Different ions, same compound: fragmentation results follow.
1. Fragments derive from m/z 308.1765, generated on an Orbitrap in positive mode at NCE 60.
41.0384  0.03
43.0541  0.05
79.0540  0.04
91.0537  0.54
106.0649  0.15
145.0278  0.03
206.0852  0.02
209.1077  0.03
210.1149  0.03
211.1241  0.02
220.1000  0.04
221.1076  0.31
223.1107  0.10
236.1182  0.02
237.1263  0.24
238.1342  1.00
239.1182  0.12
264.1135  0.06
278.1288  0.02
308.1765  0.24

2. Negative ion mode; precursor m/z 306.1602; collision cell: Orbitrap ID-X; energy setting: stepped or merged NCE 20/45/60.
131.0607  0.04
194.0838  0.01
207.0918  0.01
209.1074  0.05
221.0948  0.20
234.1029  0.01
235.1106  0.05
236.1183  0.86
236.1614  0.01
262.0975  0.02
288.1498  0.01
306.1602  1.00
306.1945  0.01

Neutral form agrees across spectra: 307.1692 from 308.1765 as [M+H]+, 307.1675 from 306.1602 as [M-H]-.
- Chemical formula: C19H21N3O
- Assign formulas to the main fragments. from the [M-H]- precursor, 236.1183 C15H14N3-; 221.0948 C14H11N3-; 209.1074 C14H13N2-; 131.0607 C8H7N2-
- Resolved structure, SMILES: c1cc(C)cc2[nH]c(-c3ccc(C)c(NC(=O)CCC)c3)nc12
- Which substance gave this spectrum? N-[2-METHYL-5-(6-METHYL-1H-1,3-BENZODIAZOL-2-YL)PHENYL]BUTANAMIDE
